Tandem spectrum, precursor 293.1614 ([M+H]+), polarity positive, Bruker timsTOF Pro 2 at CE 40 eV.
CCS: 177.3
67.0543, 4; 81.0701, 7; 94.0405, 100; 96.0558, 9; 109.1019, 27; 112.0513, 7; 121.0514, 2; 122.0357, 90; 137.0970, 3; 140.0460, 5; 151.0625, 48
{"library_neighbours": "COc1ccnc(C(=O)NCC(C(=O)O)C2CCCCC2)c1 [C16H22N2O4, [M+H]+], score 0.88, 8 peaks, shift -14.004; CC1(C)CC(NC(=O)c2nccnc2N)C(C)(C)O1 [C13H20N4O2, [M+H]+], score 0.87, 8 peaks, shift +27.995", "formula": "C14H20N4O3", "fragments": "151.0625 C6H7N4O+, 137.0970 C9H13O+, 122.0357 C5H4N3O+, 109.1019 C8H13+, 96.0558 C4H6N3+, 94.0405 C4H4N3+, 81.0701 C6H9+, 67.0543 C5H7+", "smiles": "Nc1nccnc1C(=O)NCC(C(=O)O)C1CCCCC1"}
